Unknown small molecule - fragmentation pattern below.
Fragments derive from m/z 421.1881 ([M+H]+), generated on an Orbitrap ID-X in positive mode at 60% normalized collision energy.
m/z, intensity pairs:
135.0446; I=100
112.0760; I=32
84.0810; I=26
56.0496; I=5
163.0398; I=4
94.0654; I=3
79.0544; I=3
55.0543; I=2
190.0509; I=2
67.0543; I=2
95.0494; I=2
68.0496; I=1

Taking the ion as [M+H]+, the neutral mass is 421.1881 - 1.0073 = 420.1808 Da.
How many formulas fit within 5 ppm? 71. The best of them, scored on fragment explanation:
C20H25FN4O5 -0.2 ppm, 100%
C17H30Cl2N6O2 +0.2 ppm, 100%
C23H24N4O4 +2.5 ppm, 100%
Candidate C23H24N4O4 preferred (+2.5 ppm, RDBE 14); candidates such as C20H25FN4O5 achieve the same coverage only with more heteroatom kinds.
Going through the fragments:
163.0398 C9H7O3+, loss of C14H18N4O
135.0446 C8H7O2+, loss of C15H18N4O2; methylenedioxybenzyl or methoxybenzoyl
112.0760 C6H10NO+, loss of C17H15N3O3
84.0810 C5H10N+, loss of C18H15N3O4; tetrahydropyridinium (piperidine type)
56.0496 C3H6N+, loss of C20H19N3O4
Bond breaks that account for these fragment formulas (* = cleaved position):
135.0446 *Cc1ccc2c(c1)OCO2
112.0760 *C(=O)C1CCN(*)CC1
84.0810 *C1CCN(*)CC1
Record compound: N-[(2H-1,3-BENZODIOXOL-5-YL)METHYL]-1-[3-(2-METHYLPHENYL)-1,2,4-OXADIAZOL-5-YL]PIPERIDINE-4-CARBOXAMIDE [C23H24N4O4] Cc1ccccc1-c1noc(N2CCC(C(=O)NCc3ccc4c(c3)OCO4)CC2)n1
